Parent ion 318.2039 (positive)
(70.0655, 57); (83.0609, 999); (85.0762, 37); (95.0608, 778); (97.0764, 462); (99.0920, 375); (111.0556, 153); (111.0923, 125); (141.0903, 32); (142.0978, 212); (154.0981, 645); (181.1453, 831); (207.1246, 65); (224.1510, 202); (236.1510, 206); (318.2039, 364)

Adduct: [M+H]+
Formula: C15H23N7O
Precursor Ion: C15H24N7O+
Fragments: 181.1453 C9H17N4+, 95.0608 C5H7N2+, 83.0609 C4H7N2+
Rdbe: 8
Smiles: Cc1n[nH]cc1CNC(=O)N1CCN(C)C(c2nccn2C)C1
Instrument: Bruker timsTOF Pro 2
Collision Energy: stepped 20/40/60 eV
Ccs: 173.4
